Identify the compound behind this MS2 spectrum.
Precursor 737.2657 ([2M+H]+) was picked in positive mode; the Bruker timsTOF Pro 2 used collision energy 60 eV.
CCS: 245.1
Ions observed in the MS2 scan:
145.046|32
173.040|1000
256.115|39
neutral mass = 368.1285
precursor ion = C38H35F2N8O6+
fragments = 173.040 C11H6FO+
formula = C19H17FN4O3
rdbe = 13
groups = carboxylic acid, amide, benzene ring, piperidine, aryl fluoride
smiles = O=C(O)c1cn(C2CCCN(C(=O)c3ccc(F)c4ccccc34)C2)nn1
